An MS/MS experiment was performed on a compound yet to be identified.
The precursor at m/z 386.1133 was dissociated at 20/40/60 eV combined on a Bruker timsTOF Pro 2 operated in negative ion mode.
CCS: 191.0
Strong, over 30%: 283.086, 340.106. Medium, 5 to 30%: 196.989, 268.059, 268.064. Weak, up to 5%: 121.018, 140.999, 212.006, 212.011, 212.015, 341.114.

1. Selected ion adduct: [M+HCOO]-
2. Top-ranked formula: C15H20ClN3O4
3. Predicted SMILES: COc1cc(C(=O)N2CCCC2CN)cc(Cl)c1OCC(N)=O
